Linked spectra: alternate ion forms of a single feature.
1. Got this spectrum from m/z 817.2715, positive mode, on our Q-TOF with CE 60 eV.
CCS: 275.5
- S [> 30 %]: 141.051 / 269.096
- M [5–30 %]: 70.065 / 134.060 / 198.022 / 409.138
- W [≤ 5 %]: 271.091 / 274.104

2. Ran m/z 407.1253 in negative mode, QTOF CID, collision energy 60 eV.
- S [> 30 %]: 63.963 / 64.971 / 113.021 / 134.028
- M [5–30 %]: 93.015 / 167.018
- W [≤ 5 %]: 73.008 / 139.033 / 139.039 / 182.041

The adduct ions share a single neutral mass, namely 408.1321 from 817.2715 as [2M+H]+, 408.1326 from 407.1253 as [M-H]-.
1. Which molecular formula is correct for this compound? C20H22F2N2O3S
2. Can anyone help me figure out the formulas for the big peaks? from the [2M+H]+ precursor, 198.022 C8H8NO3S+, 141.051 C8H7F2+, 134.060 C8H8NO+, 70.065 C4H8N+
3. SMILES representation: Cc1ccc(S(=O)(=O)N2CCCC2)cc1C(=O)NC(C)c1ccc(F)c(F)c1
